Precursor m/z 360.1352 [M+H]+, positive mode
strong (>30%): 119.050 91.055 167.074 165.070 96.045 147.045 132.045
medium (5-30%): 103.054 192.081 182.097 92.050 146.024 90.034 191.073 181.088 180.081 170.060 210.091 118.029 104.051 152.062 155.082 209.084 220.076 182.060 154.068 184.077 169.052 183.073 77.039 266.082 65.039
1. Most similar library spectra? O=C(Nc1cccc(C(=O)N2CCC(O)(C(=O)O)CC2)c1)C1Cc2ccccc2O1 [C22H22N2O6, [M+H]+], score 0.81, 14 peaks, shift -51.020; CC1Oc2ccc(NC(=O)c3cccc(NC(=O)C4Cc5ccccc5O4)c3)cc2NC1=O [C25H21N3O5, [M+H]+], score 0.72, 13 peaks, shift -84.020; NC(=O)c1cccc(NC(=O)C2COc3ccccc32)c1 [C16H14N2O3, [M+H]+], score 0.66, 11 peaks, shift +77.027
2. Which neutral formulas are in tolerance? C13H19ClFN7O2 (+1.8 ppm), C19H22NO4P (-2.0 ppm), C21H17N3O3 (+2.6 ppm), C11H21N9OS2 (-8.7 ppm), C14H22N3O6P (+9.2 ppm); 85 CHNOPSFCl formulas within 10 ppm
3. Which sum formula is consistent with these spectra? C21H17N3O3
4. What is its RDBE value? 15
5. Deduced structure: O=C(Nc1ccncc1)c1cccc(NC(=O)C2Cc3ccccc3O2)c1
6. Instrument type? Bruker timsTOF Pro 2
7. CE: 60 eV
8. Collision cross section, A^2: 199.3
